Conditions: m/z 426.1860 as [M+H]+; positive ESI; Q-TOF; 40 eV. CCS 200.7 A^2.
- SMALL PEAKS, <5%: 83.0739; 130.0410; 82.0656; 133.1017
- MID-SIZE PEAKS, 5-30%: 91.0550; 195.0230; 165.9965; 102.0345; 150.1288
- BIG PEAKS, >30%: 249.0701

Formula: C23H27N3O3S
Substructure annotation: amide; nitrile; sulfonamide; benzene ring; piperidine
Translate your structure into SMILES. c1ccccc1CCC(C)NC(=O)C1CCN(S(=O)(=O)c2ccc(C#N)cc2)CC1
